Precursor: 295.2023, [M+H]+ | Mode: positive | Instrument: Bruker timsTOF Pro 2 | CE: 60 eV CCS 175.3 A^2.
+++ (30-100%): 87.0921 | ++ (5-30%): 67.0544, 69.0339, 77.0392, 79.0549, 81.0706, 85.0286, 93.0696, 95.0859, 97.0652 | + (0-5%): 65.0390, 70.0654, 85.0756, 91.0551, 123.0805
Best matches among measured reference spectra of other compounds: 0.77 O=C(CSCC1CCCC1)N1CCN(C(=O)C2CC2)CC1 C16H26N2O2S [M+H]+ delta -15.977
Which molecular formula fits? C16H26N2O3
Fragmentation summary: 95.0859 C7H11+, 87.0921 C4H11N2+, 81.0706 C6H9+, 79.0549 C6H7+, 67.0544 C5H7+
Which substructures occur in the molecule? amide; piperazine
Structure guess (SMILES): O=C(CCC1CCCCO1)N1CCN(C(=O)C2CC2)CC1
